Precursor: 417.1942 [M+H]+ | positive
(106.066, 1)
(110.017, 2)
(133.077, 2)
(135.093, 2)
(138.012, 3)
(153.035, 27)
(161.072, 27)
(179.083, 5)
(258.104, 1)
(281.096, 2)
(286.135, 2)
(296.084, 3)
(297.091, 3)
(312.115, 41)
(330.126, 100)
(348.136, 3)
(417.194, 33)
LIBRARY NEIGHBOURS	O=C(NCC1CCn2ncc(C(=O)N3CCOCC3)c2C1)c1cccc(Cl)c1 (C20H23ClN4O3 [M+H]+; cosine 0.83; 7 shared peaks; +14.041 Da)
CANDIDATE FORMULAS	C21H25FN4O4 (+2.3 ppm), C28H29ClO (-9.1 ppm), C17H29FN6OS2 (+9.8 ppm); 133 CHNOPSFCl formulas within 10 ppm
FORMULA	C21H25FN4O4
FRAGMENTS	330.126 C17H17FN3O3+, 312.115 C17H15FN3O2+, 153.035 C8H6FO2+
GROUPS	amide; methoxy; benzene ring; morpholine; pyrazole; aryl fluoride
SMILES	COc1cccc(F)c1C(=O)NCC1CCn2ncc(C(=O)N3CCOCC3)c2C1
NAME	2-fluoro-6-methoxy-N-{[3-(morpholine-4-carbonyl)-4H,5H,6H,7H-pyrazolo[1,5-a]pyridin-5-yl]methyl}benzamide
INSTRUMENT	Bruker timsTOF Pro 2
COLLISION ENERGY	20/40/60 eV combined
CCS	195.9
